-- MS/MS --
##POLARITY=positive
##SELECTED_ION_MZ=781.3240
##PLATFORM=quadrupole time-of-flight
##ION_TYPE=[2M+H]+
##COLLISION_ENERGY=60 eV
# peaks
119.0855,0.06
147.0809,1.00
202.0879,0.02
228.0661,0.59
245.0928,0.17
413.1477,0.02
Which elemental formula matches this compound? C23H22N2O4. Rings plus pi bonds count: 14. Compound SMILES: Cc1ccc(C(=O)NC2CCOc3c(C)cccc32)cc1NC(=O)c1ccco1.
